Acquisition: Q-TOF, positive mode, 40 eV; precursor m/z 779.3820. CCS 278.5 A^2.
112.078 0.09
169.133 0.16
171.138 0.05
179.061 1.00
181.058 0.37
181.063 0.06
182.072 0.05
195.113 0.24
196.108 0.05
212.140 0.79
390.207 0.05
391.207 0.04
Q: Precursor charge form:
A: [2M+H]+
Q: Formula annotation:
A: C21H28ClN3O2
Q: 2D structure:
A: CC1CC1C(NC(=O)N1CCCCC1C1CNC(=O)C1)c1ccc(Cl)cc1
Q: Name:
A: N-[(4-chlorophenyl)(2-methylcyclopropyl)methyl]-2-(5-oxopyrrolidin-3-yl)piperidine-1-carboxamide
